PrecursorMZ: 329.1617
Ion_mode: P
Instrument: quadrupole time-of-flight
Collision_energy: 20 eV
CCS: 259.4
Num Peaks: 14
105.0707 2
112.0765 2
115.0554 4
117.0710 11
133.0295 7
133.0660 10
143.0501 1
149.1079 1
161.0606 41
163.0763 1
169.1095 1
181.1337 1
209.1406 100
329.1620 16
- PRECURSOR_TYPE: [M+H]+
- Molecular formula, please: C17H20N4O3
- What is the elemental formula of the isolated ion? C17H21N4O3+
- Annotate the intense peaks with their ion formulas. 161.0606 C10H9O2+, 133.0660 C9H9O+, 133.0295 C8H5O2+, 117.0710 C9H9+, 115.0554 C9H7+
- Structure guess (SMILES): COC1CN(C(=O)c2ccccc2OC2CC2)CC1c1c[nH]nn1
